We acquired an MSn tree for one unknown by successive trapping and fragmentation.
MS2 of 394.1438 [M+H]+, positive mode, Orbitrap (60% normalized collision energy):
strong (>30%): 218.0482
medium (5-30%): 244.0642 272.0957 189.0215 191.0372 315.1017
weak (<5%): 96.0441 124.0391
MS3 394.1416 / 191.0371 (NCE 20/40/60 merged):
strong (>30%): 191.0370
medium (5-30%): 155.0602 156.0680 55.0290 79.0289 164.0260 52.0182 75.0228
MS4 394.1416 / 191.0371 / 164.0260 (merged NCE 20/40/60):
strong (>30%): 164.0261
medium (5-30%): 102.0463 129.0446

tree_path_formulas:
C21H21ClN5O+, minus C11H13N3O gives C10H8ClN2+, minus CHN gives C9H7ClN+
What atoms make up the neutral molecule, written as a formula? C21H20ClN5O. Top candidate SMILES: O=C(NC1CCN(c2ccc(-c3ccccc3Cl)nn2)CC1)c1ccccn1.
